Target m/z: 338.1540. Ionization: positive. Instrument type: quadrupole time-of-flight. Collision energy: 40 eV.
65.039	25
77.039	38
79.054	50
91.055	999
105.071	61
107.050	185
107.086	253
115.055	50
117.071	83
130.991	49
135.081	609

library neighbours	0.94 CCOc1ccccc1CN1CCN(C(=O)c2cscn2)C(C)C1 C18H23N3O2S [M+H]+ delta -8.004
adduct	[M+H]+
formula	C16H23N3O3S
fragments	135.081 C9H11O+; 117.071 C9H9+; 107.086 C8H11+; 107.050 C7H7O+; 91.055 C7H7+
groups	sulfonamide; benzene ring; pyrazole
smiles	CCOc1ccccc1CN(C)S(=O)(=O)c1cnn(C(C)C)c1
